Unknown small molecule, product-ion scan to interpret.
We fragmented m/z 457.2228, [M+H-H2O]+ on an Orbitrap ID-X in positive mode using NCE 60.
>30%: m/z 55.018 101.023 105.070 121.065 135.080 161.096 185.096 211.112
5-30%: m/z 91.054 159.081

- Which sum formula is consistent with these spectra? C26H34O8
- Structural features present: carboxylic acid; ester; ketone; alcohol; steroid-type tetracycle
- Please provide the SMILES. CC1CC2C(C(O)CC3(C)C2CCC3(O)C(=O)COC(=O)CCC(=O)O)C2(C)C=CC(=O)C=C12
- Name: Methylprednisolone hemisuccinate
